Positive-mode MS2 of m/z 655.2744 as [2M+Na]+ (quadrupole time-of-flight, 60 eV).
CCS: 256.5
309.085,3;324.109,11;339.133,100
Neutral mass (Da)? 316.1423
Predicted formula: C17H20N2O4
Calculated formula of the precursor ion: C34H40N4NaO8+
Product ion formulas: 309.085 C15H14N2NaO4+
Any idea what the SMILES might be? COc1ccc(OC)c(CN(C)C(=O)c2ncoc2C2CC2)c1
